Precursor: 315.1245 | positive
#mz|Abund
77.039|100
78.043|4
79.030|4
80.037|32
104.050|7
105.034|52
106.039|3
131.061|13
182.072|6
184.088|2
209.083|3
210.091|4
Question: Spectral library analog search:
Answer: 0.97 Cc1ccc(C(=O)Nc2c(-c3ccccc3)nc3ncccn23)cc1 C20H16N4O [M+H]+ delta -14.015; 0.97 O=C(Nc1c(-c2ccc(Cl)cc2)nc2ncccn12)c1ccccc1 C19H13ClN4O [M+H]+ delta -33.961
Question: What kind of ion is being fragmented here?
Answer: [M+H]+
Question: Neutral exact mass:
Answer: 314.1168
Question: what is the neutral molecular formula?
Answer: C19H14N4O
Question: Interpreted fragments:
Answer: 209.083 C12H9N4+; 105.034 C7H5O+; 104.050 C7H6N+; 77.039 C6H5+
Question: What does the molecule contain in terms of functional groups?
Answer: amide, benzene ring, imidazole, pyrimidine
Question: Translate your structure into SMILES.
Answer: O=C(Nc1c(-c2ccccc2)nc2ncccn12)c1ccccc1
Question: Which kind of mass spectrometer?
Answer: Bruker timsTOF Pro 2
Question: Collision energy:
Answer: 60 eV
Question: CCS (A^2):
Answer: 174.7
